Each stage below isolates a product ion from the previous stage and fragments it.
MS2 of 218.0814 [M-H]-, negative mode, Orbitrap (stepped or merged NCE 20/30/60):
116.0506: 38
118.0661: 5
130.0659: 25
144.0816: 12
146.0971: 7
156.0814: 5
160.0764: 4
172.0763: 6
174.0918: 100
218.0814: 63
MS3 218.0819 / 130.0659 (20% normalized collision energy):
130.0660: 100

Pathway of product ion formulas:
C12H12NO3-, minus C3H4O3 gives C9H8N-
Top-ranked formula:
C12H13NO3
Structure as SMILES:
O=C(O)CN1C(=O)CCCc2ccccc21
